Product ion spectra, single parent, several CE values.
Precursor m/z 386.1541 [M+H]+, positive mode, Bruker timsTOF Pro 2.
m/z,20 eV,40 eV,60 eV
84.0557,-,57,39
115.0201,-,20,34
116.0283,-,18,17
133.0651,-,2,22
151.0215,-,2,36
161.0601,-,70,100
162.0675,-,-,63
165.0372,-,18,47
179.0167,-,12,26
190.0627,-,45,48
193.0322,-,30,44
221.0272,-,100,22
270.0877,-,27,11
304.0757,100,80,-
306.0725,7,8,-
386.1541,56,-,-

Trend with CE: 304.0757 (C14H14N3O3S+) dominant early, 161.0601 (C10H9O2+) dominant late.
Main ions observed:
304.0757 C14H14N3O3S+, 221.0272 C11H9O3S+, 193.0322 C10H9O2S+, 179.0167 C9H7O2S+, 165.0372 C9H9OS+, 161.0601 C10H9O2+, 133.0651 C9H9O+, 116.0283 C3H6N3S+
Predicted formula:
C20H23N3O3S
Putative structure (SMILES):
n1nc(C)n(C2CCCCC2)c1SCc1cc(=O)oc2c(C)c(O)ccc12
